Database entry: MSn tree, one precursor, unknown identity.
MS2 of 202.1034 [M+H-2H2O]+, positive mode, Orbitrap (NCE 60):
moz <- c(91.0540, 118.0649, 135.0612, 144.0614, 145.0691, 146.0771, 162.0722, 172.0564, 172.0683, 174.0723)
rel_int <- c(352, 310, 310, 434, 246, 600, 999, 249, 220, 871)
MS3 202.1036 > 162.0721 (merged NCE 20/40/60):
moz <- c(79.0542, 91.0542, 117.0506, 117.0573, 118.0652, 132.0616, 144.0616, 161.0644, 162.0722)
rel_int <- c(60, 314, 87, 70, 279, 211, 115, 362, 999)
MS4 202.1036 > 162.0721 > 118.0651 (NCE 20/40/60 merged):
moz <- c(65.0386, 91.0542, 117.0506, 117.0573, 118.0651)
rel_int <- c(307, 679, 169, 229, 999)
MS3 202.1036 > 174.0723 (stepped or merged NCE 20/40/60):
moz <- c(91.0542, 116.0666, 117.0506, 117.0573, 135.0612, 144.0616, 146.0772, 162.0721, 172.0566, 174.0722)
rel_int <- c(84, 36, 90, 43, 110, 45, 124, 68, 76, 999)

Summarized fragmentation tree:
C11H13BNO2+ -(C3H4)-> C8H9BNO2+ -(BHO2)-> C8H8N+
C11H13BNO2+ -(C2H4)-> C9H9BNO2+
formula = C11H16BNO4
smiles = NCC1OB(O)c2c(OCCCO)cccc21
name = Epetraborole
